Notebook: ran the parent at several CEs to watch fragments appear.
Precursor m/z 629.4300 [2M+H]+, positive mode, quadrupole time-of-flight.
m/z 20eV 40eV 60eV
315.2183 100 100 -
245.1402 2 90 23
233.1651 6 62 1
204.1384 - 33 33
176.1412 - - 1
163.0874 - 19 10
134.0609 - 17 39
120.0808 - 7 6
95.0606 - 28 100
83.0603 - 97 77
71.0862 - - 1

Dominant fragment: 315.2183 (C18H27N4O+) at low energy, 95.0606 (C5H7N2+) at high energy.
Product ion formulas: 315.2183 C18H27N4O+; 245.1402 C13H17N4O+; 233.1651 C14H21N2O+; 204.1384 C13H18NO+; 163.0874 C9H11N2O+; 134.0609 C8H8NO+; 95.0606 C5H7N2+; 83.0603 C4H7N2+. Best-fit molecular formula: C18H26N4O. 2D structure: Cc1c(NC(C)C(C)C)cccc1C(=O)NCc1cnn(C)c1.
